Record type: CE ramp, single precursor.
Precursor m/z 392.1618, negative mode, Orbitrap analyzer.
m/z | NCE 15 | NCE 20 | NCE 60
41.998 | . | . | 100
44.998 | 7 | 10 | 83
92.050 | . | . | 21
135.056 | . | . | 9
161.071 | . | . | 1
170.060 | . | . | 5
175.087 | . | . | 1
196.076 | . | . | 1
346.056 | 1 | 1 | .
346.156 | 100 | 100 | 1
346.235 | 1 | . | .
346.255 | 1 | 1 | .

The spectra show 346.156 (C21H20N3O2-) as the strongest signal at low energy, with 41.998 (CNO-) taking its place at high energy.
Q: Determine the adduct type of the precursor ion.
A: [M+HCOO]-
Q: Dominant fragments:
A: 346.156 C21H20N3O2-; 92.050 C6H6N-; 41.998 CNO-
Q: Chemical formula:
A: C21H21N3O2
Q: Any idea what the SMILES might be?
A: Cc1ccc(C(=O)NCCCNC(=O)c2cccc3ccccc23)cn1
